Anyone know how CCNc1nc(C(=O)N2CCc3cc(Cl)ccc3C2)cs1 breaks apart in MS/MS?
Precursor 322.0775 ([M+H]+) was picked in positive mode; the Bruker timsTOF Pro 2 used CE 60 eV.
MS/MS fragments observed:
{"msms": [[67.030,59],[71.991,283],[83.061,48],[83.991,824,"C3H2NS+"],[88.022,34],[93.045,92],[99.001,34,"C3H3N2S+"],[115.055,155,"C9H7+"],[116.063,201,"C9H8+"],[127.033,390,"C5H7N2S+"],[130.065,23,"C9H8N+"],[155.028,1000,"C6H7N2OS+"],[173.036,22]]}
